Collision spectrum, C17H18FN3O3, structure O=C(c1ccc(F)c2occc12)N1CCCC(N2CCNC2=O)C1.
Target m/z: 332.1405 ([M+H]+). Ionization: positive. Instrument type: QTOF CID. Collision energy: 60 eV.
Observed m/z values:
107.030 = 48 "C7H4F+"
125.041 = 3
135.025 = 100 "C8H4FO+"
163.022 = 84
